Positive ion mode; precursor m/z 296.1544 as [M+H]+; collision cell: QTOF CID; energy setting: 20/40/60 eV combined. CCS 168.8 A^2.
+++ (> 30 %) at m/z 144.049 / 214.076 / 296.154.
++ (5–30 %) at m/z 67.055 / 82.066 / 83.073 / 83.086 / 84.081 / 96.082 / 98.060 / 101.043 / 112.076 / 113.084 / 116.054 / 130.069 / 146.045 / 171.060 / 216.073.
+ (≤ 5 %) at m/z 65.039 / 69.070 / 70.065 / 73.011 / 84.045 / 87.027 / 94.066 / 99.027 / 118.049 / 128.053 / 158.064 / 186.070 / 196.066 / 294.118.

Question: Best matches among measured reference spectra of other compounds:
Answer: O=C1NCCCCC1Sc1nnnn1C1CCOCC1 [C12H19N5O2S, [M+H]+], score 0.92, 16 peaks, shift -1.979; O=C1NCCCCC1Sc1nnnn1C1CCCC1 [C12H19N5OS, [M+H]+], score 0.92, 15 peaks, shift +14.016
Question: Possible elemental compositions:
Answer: C13H21N5OS (+1.5 ppm), C10H19F2N5O3 (+5.2 ppm), C15H22ClN3O (+6.7 ppm); 19 CHNOPSFCl formulas within 10 ppm
Question: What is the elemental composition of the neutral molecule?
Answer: C13H21N5OS
Question: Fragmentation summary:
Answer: 214.076 C7H12N5OS+, 144.049 C6H10NOS+, 116.054 C5H10NS+
Question: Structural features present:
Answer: lactam; thioether
Question: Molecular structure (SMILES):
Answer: n1nc(SC2CCCCNC2=O)n(C2CCCCC2)n1
